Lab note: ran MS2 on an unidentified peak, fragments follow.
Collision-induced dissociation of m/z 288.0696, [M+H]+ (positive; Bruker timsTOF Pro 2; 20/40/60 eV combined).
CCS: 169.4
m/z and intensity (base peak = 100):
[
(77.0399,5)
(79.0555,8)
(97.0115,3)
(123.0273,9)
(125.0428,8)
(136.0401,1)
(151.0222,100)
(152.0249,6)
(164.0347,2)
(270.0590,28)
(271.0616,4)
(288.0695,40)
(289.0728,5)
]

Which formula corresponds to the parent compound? C15H13NO3S. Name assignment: 3-{4H,5H,6H-cyclopenta[b]thiophene-2-amido}benzoic acid. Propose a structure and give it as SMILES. O=C(O)c1cccc(NC(=O)c2cc3c(s2)CCC3)c1.
